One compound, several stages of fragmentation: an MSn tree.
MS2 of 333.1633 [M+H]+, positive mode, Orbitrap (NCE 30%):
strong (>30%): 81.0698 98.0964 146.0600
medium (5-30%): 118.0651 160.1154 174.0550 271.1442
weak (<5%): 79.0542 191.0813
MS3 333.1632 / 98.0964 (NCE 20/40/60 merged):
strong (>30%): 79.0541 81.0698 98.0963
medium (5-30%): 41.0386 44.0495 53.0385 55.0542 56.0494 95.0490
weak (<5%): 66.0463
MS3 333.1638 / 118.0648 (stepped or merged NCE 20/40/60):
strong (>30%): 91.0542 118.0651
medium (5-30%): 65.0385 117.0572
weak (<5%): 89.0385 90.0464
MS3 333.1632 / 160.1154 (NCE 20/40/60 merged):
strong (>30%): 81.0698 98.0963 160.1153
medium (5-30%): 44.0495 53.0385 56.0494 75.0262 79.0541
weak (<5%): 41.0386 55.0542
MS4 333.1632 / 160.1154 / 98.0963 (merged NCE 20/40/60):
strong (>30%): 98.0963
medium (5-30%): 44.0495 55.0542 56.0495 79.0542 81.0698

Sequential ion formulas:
C18H25N2O2S+, minus C12H13NO2S gives C6H12N+
C18H25N2O2S+, minus C10H17NO2S gives C8H8N+
C18H25N2O2S+, minus C10H7NO2 gives C8H18NS+, minus C2H6S gives C6H12N+
Chemical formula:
C18H24N2O2S
Top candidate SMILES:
CCSC1CCCCN(C(=O)CN2C(=O)Cc3ccccc32)C1
